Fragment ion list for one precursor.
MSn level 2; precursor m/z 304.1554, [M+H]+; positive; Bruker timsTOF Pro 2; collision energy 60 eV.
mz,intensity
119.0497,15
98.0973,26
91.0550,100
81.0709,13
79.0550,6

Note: [M+H]+ assumed; M = 304.1554 - 1.0073 = 303.1481 Da.
Mass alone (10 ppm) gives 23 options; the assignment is C17H21NO4, error +3.5 ppm, RDBE 8.
MS2 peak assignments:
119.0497 C8H7O+, loss of C9H15NO3
98.0973 C6H12N+, loss of C11H10O4
91.0550 C7H7+, loss of C10H15NO4; benzyl/tropylium
81.0709 C6H9+, loss of C11H13NO4
79.0550 C6H7+, loss of C11H15NO4
Candidate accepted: O(C)C(=O)C1(NC(=O)C2Cc3ccccc3O2)CCCCC1, C17H21NO4.
Spatial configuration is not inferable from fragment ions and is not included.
